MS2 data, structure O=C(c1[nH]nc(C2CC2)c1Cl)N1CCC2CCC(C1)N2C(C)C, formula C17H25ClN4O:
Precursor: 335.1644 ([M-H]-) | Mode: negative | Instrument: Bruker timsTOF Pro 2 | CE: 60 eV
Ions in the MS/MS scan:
- major (> 30 %): 141.022 [C6H6ClN2-]; 98.976 [C3ClN2-]; 154.030
- moderate (5–30 %): 72.972; 196.028 [C8H7ClN3O-]; 278.105 [C14H17ClN3O-]; 73.980; 132.055 [C7H6N3-]
- minor (≤ 5 %): 335.167; 174.068; 168.010 [C7H5ClN2O-]; 134.036 [C6H4N3O-]; 198.043 [C8H9ClN3O-]; 99.996
